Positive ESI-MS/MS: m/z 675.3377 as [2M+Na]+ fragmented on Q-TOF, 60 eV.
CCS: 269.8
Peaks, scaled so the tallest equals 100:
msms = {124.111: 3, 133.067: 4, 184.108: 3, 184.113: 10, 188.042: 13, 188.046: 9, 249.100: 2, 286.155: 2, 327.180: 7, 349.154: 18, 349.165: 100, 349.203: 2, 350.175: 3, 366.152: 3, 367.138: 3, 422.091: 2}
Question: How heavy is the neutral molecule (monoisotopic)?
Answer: 326.1743
Question: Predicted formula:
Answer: C18H22N4O2
Question: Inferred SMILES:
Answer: COCc1cc(NC(=O)N2CCc3c(C)cc(C)cc3C2)ncn1
